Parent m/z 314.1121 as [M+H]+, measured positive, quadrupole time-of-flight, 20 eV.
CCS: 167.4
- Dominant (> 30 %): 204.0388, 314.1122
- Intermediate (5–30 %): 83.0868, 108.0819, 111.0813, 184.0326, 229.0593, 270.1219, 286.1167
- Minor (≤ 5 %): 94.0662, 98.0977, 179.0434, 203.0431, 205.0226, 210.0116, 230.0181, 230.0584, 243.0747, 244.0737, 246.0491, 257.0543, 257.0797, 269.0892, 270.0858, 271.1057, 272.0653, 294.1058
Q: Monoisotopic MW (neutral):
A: 313.1038
Q: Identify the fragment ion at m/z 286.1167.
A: C13H15F3N3O+
Q: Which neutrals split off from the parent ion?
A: CO (carbon monoxide) to 286.1167
Q: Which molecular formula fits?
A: C14H14F3N3O2
Q: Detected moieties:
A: pyridine; trifluoromethyl
Q: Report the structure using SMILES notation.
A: c1(=O)[nH]c(C(F)(F)F)ccc1-c1noc(CC(C)C2CC2)n1
